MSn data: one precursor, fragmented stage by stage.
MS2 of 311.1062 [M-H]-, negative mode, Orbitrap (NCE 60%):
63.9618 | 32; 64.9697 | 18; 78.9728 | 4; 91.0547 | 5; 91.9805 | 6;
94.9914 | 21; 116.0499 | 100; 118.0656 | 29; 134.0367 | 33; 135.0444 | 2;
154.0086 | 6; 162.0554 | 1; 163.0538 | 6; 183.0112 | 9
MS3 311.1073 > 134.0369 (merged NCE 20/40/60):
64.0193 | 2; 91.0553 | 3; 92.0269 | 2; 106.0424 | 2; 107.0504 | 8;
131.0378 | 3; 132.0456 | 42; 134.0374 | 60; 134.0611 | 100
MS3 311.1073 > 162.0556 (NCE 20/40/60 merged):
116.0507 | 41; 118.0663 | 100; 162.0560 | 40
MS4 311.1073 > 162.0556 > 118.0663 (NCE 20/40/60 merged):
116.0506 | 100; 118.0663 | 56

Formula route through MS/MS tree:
C14H19N2O4S- -(C6H13N2O2S)-> C8H6O2-
C14H19N2O4S- -(C5H11NO2S)-> C9H8NO2- -(CO2)-> C8H8N-
What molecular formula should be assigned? C14H20N2O4S. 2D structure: O=C(O)c1cccc(CCNS(=O)(=O)N2CCCCC2)c1.
